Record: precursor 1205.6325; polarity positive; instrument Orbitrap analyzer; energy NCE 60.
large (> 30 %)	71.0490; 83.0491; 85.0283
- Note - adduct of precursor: [M+H]+
- Give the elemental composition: C59H96O25
- Which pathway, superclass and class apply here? Terpenoids > Triterpenoids > Lupane triterpenoids
- Predicted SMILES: C1(OCC2OC(OC(=O)C34CCC(C(=C)C)C3C3CCC5C6(C)CCC(OC7OCC(O)C(O)C7OC7OC(C)C(O)C(O)C7O)C(C)(C)C6CCC5(C)C3(C)CC4)C(O)C(O)C2O)OC(CO)C(OC2OC(C)C(O)C(O)C2O)C(O)C1O
- Compound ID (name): Cussosaponin C
